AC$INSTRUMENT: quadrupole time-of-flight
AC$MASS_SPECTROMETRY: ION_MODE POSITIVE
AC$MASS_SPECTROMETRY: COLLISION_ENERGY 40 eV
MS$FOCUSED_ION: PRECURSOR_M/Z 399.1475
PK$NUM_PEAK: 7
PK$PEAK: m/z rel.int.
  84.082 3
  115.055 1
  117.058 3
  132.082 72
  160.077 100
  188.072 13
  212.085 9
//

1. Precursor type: [M+H]+
2. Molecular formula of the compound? C22H23ClN2O3
3. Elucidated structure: O=C(CN1C(=O)CCc2ccccc21)N1CCC(Oc2ccccc2Cl)CC1
